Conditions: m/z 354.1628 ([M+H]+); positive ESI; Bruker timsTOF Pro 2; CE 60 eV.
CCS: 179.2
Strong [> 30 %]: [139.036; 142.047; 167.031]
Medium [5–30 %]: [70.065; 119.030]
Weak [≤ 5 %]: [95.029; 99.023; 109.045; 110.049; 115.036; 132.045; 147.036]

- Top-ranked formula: C17H21F2N3O3
- Structure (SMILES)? CNC(=O)C1CCCN1C(=O)CC(NC(C)=O)c1c(F)cccc1F
